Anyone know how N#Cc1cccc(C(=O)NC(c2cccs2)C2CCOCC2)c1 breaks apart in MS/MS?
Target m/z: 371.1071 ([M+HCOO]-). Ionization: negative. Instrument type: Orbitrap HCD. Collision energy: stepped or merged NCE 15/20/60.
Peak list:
41.9980 5 [CNO-]; 44.9977 3; 82.9956 9 [C4H3S-]; 102.0345 20 [C7H4N-]; 240.0365 6 [C13H8N2OS-]; 325.1015 100 [C18H17N2O2S-]
